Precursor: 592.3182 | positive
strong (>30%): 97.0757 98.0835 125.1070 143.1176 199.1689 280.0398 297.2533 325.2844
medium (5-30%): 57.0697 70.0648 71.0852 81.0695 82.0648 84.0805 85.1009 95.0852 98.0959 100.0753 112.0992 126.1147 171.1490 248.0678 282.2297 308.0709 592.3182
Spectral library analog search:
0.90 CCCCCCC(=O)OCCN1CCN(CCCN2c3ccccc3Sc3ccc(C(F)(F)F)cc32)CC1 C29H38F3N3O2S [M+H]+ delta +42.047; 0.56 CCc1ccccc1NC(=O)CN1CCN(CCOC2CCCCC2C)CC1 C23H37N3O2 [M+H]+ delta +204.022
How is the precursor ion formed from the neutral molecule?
[M+H]+
Write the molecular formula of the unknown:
C32H44F3N3O2S
Label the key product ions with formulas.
325.2844 C19H37N2O2+; 297.2533 C17H33N2O2+; 280.0398 C14H9F3NS+; 199.1689 C12H23O2+; 143.1176 C7H15N2O+; 125.1070 C7H13N2+; 98.0835 C5H10N2+; 97.0757 C5H9N2+
Name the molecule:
Fluphenazine decanoate
Write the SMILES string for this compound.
C(CN1CCN(CCCN2c3ccccc3Sc3ccc(C(F)(F)F)cc32)CC1)OC(=O)CCCCCCCCC
Which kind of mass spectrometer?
Orbitrap ID-X
Energy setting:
merged NCE 20/45/60
